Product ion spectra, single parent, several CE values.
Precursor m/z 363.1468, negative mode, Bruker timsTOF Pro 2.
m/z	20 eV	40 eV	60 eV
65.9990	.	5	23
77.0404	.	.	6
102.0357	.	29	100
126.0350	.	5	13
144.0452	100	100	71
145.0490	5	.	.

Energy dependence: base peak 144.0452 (C9H6NO-) at low CE -> 102.0357 (C7H4N-) at high CE.
{"adduct": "[M-H]-", "formula": "C20H20N4O3", "smiles": "c1cccc(-c2cc(CNC(=O)c3ccc(N4CCOCC4)nc3)no2)c1"}
